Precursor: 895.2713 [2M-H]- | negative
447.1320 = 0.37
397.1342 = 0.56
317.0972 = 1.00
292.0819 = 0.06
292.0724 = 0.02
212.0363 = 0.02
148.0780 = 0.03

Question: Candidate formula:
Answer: C21H22F2N4O3S
Question: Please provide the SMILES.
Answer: Cc1ccc(S(=O)(=O)NCc2ccccc2)cc1C(=O)N(C)Cc1nccn1C(F)F
Question: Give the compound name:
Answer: 5-(benzylsulfamoyl)-N-{[1-(difluoromethyl)-1H-imidazol-2-yl]methyl}-N,2-dimethylbenzamide
Question: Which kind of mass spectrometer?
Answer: Bruker timsTOF Pro 2
Question: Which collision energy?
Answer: 60 eV
Question: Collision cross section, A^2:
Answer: 278.8
